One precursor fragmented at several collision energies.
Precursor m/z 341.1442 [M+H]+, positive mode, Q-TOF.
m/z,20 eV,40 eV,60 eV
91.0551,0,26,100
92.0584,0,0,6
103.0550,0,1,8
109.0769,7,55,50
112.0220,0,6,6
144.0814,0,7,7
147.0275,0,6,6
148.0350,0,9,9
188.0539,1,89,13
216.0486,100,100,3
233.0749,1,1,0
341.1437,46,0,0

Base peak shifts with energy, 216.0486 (C12H10NOS+) first, then 91.0551 (C7H7+) at the top of the ramp.
{"fragments": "216.0486 C12H10NOS+, 188.0539 C11H10NS+, 109.0769 C6H9N2+, 91.0551 C7H7+", "formula": "C18H20N4OS", "smiles": "Cc1nc(Cc2ccccc2)sc1C(=O)NCCc1ccnn1C"}
